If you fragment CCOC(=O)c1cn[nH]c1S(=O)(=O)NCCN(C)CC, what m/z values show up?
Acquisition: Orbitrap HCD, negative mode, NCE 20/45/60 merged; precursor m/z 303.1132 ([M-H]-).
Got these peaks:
**large, over 30%** 65.0140 [C3HN2-] 303.1129 [C11H19N4O4S-]
**medium, 5 to 30%** 65.9980 67.0297 [C3H3N2-] 93.0089 [C4HN2O-] 109.0039 [C4HN2O2-] 120.0199 137.0351 [C6H5N2O2-] 257.0709 [C9H13N4O3S-]
**small, up to 5%** 64.0062 [C3N2-] 64.9698 [HO2S-] 112.0400 113.9889 [C3H2N2OS-] 139.0508 [C6H7N2O2-] 231.0915 [C8H15N4O2S-]
